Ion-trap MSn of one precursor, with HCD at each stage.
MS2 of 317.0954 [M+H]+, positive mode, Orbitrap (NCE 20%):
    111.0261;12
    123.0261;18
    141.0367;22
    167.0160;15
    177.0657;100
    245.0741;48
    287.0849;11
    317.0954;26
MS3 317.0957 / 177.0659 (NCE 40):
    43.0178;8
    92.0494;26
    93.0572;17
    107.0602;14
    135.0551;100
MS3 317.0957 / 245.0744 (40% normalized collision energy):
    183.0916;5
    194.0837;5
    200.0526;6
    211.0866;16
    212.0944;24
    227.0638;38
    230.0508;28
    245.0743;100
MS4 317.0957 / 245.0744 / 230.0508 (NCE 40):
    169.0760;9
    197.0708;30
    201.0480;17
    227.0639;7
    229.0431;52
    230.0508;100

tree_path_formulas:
C16H17N2O3S+, minus C7H8OS gives C9H9N2O2+
C16H17N2O3S+, minus C3H4O2 gives C13H13N2OS+, minus CH3 gives C12H10N2OS+
1. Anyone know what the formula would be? C16H16N2O3S
2. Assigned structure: CC(=O)Nc1cccc(NC(=O)c2cc3c(s2)CCOC3)c1
3. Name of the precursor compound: N-(3-acetamidophenyl)-4H,6H,7H-thieno[3,2-c]pyran-2-carboxamide
